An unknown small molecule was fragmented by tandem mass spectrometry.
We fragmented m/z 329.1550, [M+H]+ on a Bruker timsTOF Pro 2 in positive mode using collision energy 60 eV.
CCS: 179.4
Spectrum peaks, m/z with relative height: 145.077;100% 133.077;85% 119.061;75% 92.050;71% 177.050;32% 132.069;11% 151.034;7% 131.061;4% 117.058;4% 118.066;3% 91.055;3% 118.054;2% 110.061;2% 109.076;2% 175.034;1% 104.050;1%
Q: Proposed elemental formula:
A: C16H20N6S
Q: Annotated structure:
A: Cc1cccn2cc(CSc3nnnn3C3CCCCC3)nc12
